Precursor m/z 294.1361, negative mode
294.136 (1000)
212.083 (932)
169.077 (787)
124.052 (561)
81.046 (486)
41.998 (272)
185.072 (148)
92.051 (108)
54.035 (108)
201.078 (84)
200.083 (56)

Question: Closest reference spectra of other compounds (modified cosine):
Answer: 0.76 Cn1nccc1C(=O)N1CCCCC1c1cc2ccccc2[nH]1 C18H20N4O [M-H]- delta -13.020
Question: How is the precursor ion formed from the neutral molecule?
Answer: [M-H]-
Question: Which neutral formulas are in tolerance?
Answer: C16H17N5O (+0.2 ppm), C8H18F5N5O (+0.8 ppm), C12H22FNO6 (+0.9 ppm), C13H26FNOS2 (-2.1 ppm), C15H21NO5 (+4.8 ppm); 10 CHNOPSFCl formulas within 5 ppm
Question: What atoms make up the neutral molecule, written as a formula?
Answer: C16H17N5O
Question: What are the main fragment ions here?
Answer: 212.083 C12H10N3O-; 201.078 C10H9N4O-; 169.077 C11H9N2-; 124.052 C5H6N3O-; 81.046 C4H5N2-; 54.035 C3H4N-; 41.998 CNO-
Question: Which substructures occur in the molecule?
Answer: amide, benzene ring, pyrazole
Question: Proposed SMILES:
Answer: Cn1nccc1C(=O)NCCc1cnn(-c2ccccc2)c1
Question: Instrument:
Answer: Orbitrap ID-X
Question: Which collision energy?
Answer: NCE 20%
